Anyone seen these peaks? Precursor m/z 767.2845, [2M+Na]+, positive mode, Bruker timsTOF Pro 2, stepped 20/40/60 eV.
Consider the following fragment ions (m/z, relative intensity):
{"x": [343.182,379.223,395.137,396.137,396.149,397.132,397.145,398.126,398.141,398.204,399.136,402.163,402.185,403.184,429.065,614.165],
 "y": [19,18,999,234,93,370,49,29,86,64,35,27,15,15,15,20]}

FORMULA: C18H21ClN6O
